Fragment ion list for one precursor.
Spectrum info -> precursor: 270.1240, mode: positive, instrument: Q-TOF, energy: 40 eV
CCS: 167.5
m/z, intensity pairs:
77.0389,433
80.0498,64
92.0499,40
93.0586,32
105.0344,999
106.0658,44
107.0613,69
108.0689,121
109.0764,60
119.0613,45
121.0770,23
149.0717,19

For [M+H]+ the neutral molecule weighs 270.1240 - 1.0073 = 269.1167.
20 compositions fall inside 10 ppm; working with C15H15N3O2 (+1.1 ppm; RDBE 10).
Observed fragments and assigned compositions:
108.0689 C6H8N2+, loss of C9H8NO2
107.0613 C6H7N2+, loss of C9H9NO2
105.0344 C7H5O+, loss of C8H11N3O; benzoyl
80.0498 C5H6N+, loss of C10H10N2O2
77.0389 C6H5+, loss of C9H11N3O2; phenyl
Substructure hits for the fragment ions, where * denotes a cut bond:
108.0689 *NCc1ccncc1
107.0613 *NCc1ccncc1
105.0344 *C(=O)c1ccccc1
80.0498 *c1ccncc1
Output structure O=C(NCC(=O)NCc1ccncc1)c1ccccc1, formula C15H15N3O2.
